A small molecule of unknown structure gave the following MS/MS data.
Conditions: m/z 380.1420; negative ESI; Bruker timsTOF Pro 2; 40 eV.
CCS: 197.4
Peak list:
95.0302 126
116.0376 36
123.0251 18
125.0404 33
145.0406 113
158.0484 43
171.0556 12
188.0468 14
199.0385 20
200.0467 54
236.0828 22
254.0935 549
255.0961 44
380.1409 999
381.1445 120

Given [M-H]-, one obtains M = 380.1420 + 1.0073 = 381.1493 Da.
99 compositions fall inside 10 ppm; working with C21H20FN3O3 (+1.1 ppm; RDBE 13).
With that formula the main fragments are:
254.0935 C14H12N3O2-, loss of C7H7FO
200.0467 C10H6N3O2-, loss of C11H13FO
145.0406 C8H5N2O-, loss of C13H14FNO2
125.0404 C7H6FO-, loss of C14H13N3O2
116.0376 C7H4N2-, loss of C14H15FNO3
95.0302 C6H4F-, loss of C15H15N3O3
Substructure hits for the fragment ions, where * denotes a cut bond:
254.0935 *C1CCN(C(=O)c2n[nH]c3ccccc3c2=O)CC1
145.0406 *c1n[nH]c2ccccc2c1=O
125.0404 *OCc1ccc(F)cc1
95.0302 *c1ccc(F)cc1
Candidate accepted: O=C(c1n[nH]c2ccccc2c1=O)N1CCC(OCc2ccc(F)cc2)CC1, C21H20FN3O3.
